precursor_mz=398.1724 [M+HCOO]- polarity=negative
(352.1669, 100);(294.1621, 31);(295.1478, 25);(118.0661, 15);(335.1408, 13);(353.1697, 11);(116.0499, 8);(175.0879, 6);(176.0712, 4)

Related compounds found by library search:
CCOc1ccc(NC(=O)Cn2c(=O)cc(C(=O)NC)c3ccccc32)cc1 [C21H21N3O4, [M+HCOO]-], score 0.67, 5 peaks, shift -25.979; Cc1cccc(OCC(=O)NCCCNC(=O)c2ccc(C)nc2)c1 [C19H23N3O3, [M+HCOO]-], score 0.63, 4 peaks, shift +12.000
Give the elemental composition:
C20H23N3O3
Predicted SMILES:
CC(CNC(=O)c1cccc(OCC(N)=O)c1)N1CCc2ccccc21
Instrument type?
Bruker timsTOF Pro 2
Collision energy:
20/40/60 eV combined
CCS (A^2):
194.7
